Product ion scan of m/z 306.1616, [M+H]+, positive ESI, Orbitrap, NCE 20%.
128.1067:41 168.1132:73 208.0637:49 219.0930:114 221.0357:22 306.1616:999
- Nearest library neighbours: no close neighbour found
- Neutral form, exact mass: 305.1540
- Formulas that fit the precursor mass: C8H22ClF2N7O (+0.3 ppm), C17H24NO2P (-0.5 ppm), C7H22F2N7O2P (+0.8 ppm), C16H20FN3O2 (+1.2 ppm); 13 CHNOPSFCl formulas within 5 ppm
- What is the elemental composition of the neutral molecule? C16H20FN3O2
- Sum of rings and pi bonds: 8
- SMILES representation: CC(C)c1cc(C(=O)NC(CO)c2ccc(F)cc2)n(C)n1
